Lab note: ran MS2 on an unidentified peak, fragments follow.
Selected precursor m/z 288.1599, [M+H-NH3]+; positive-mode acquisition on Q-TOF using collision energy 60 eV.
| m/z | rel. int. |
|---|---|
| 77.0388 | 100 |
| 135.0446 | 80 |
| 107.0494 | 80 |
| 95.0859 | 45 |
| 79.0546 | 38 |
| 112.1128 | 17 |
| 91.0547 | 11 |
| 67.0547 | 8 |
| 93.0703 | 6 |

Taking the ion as [M+H-NH3]+, the neutral mass is 288.1599 + 16.0193 = 304.1792 Da.
At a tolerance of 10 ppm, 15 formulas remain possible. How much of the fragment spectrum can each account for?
C10H24N8OS -0.7 ppm, 100%
C17H24N2O3 +1.6 ppm, 100%
C12H25ClN6O +4.4 ppm, 100%
C11H25N6O2P +5.0 ppm, 100%
Candidate C17H24N2O3 preferred (+1.6 ppm, RDBE 7); candidates such as C10H24N8OS achieve the same coverage only with more heteroatom kinds.
Top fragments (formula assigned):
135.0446 C8H7O2+, loss of C9H15NO
107.0494 C7H7O+, loss of C10H15NO2
95.0859 C7H11+, loss of C10H11NO3
79.0546 C6H7+, loss of C11H15NO3
77.0388 C6H5+, loss of C11H17NO3; phenyl
Fragment-to-structure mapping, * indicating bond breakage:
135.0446 *C(=O)c1cc(C)ccc1O
107.0494 *c1cc(C)ccc1O
95.0859 *C(*)C1CCCCC1
Hence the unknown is N(C(=O)c1cc(C)ccc1O)C(CC(N)=O)C1CCCCC1, corresponding to C17H24N2O3.
